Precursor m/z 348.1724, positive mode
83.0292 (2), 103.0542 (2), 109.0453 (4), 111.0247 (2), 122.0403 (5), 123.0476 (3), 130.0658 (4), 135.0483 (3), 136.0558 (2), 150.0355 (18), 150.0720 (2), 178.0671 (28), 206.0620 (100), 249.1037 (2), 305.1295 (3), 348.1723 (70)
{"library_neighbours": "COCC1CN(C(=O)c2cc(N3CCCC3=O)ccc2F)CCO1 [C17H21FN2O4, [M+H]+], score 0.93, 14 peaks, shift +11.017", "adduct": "[M+H]+", "formula": "C18H22FN3O3", "rdbe": "9", "groups": "amide; lactam; tertiary amine; benzene ring; piperazine; morpholine; aryl fluoride", "smiles": "O=C(c1cc(N2CCCC2=O)ccc1F)N1CCN2CCOCC2C1", "instrument": "Bruker timsTOF Pro 2", "collision_energy": "stepped 20/40/60 eV", "ccs": "178.9"}
